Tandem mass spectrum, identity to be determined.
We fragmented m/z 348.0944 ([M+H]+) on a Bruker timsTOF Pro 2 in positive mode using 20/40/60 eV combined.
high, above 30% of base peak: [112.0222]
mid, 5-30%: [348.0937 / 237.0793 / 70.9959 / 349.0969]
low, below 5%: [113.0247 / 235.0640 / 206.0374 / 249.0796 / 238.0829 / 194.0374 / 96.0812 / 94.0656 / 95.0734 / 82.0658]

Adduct [M+H]+ -> M = 348.0944 - 1.0073 = 347.0871 Da
Within 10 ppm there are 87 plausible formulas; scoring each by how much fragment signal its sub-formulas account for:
C15H17N5OS2 -0.9 ppm, 96%
C10H9F4N9O +1.5 ppm, 96%
C10H17F4N5S2 +2.8 ppm, 96%
C17H12F3N3O2 -3.0 ppm, 96%
C17H18ClN3OS +3.5 ppm, 96%
NOTE: C17H18ClN3OS and C15H17N5OS2 tie on coverage -> reporting C17H18ClN3OS (+3.5 ppm, RDBE 10)
Fragment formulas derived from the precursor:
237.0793 C12H14ClN2O+, loss of C5H5NS
112.0222 C5H6NS+, loss of C12H13ClN2O
Substructure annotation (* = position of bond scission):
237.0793 *N1CCC(c2nc3cc(Cl)ccc3o2)CC1
112.0222 *Cc1cnc(C)s1
Spectrum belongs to 5-chloro-2-{1-[(2-methyl-1,3-thiazol-5-yl)methyl]piperidin-4-yl}-1,3-benzoxazole (C17H18ClN3OS); structure given as Cc1ncc(CN2CCC(c3nc4cc(Cl)ccc4o3)CC2)s1.
